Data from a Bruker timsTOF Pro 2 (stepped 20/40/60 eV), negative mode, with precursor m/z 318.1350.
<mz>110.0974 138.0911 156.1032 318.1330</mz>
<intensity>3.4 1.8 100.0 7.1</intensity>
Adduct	[M-H]-
Formula	C17H21NO5
Smiles	N1(C(=O)Cc2ccc3c(c2)OCO3)CCCCC1CCC(=O)O
Name	3-{1-[2-(1,3-dioxaindan-5-yl)acetyl]piperidin-2-yl}propanoic acid
